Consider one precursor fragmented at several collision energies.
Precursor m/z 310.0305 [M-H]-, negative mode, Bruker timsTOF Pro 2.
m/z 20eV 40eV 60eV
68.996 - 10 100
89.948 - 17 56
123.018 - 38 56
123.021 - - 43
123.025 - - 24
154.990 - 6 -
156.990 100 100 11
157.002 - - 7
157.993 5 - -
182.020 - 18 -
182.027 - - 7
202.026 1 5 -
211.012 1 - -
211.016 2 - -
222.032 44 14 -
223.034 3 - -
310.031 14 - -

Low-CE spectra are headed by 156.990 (C5H5N2S2-); high-CE spectra are headed by 68.996 (CF3-).
Question: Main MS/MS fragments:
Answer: 156.990 C5H5N2S2-, 68.996 CF3-
Question: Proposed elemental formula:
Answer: C10H12F3N3OS2
Question: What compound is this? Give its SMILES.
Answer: CC(Sc1nnc(C2CC2)s1)C(=O)NCC(F)(F)F
